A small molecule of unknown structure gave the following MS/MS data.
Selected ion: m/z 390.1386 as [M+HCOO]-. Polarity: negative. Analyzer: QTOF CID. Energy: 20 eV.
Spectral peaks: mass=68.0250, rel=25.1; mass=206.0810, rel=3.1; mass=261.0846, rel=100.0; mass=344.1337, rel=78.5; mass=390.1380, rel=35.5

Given [M+HCOO]-, one obtains M = 390.1386 - 44.9982 = 345.1404 Da.
Taking C17H17F2N5O from the 60 candidates at 10 ppm (+0.8 ppm error, RDBE 11).
Breaking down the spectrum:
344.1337 C17H16F2N5O-, loss of formic acid from the adduct (CH2O2)
261.0846 C14H11F2N2O-, loss of C4H7N3O2
68.0250 C2H2N3-, loss of C16H16F2N2O3
The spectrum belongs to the C17H17F2N5O compound Cc1cc(N2CCC(O)(Cn3ccnn3)C2)c2ccc(F)c(F)c2n1.
